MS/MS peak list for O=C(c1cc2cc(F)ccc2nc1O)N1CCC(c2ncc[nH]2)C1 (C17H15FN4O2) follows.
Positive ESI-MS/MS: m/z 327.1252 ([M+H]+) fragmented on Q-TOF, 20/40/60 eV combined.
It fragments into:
107.030:73 109.077:73 134.041:367 138.104:183 146.041:98 162.036:40 190.031:685 327.127:999
CCS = 175.1
